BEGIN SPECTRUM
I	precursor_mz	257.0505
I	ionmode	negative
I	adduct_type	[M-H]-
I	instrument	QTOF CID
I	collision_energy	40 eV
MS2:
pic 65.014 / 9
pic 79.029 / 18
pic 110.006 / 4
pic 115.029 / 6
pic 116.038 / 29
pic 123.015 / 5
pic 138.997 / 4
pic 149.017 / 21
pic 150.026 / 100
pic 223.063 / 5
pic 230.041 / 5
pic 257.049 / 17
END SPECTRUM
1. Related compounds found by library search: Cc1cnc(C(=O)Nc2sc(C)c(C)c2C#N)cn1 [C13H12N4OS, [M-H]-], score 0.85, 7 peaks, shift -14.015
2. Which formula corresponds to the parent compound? C12H10N4OS
3. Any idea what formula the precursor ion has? C12H9N4OS-
4. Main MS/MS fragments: 230.041 C11H8N3OS-; 150.026 C7H6N2S-; 149.017 C7H5N2S-; 123.015 C6H5NS-; 79.029 C4H3N2-
5. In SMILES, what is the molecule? Cc1sc(NC(=O)c2cnccn2)c(C#N)c1C
6. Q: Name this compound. N-(3-cyano-4,5-dimethylthiophen-2-yl)pyrazine-2-carboxamide
